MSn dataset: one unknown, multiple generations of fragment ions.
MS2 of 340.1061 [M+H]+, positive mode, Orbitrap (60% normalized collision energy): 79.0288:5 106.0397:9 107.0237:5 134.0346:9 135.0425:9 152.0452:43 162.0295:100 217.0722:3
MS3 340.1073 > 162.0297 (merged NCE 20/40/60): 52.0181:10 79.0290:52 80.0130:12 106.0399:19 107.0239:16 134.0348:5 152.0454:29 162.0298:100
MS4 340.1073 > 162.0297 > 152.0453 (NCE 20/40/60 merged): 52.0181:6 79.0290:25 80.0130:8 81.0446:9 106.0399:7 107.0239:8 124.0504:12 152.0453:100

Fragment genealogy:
C13H18N5O4S+ -(C6H14N2O2S)-> C7H4N3O2+
1. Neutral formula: C13H17N5O4S
2. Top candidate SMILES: CC1CN(C(=O)c2cnc3[nH]c(=O)[nH]c3c2)CCN1S(C)(=O)=O
